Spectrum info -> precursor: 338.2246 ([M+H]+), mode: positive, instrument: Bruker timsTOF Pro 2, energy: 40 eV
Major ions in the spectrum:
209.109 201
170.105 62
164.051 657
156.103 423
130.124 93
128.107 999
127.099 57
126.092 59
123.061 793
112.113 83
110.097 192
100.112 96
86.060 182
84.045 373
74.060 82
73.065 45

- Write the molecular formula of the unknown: C18H28FN3O2
- Structure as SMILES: CCC1CN(C(=O)NCc2ccc(F)c(CN(C)C)c2)CC(C)O1
